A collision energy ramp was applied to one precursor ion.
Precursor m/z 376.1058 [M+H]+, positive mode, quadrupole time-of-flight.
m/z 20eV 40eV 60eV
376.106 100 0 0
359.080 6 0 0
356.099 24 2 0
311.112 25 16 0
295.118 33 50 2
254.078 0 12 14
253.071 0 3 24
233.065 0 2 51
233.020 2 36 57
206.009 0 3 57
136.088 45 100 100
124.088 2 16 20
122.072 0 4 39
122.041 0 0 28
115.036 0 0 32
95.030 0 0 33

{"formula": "C14H16F3N5O2S", "smiles": "Cc1nnc(CNc2ccc(S(N)(=O)=O)cc2C(F)(F)F)n1C1CC1"}
